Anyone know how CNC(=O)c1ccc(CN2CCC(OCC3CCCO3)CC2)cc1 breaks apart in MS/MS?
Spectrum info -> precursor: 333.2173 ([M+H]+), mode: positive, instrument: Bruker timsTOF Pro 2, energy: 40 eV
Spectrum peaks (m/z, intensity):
+ (up to 5%): 107.0496, 333.2163
++ (5 to 30%): 82.0653, 231.1492
+++ (over 30%): 120.0814, 148.0763
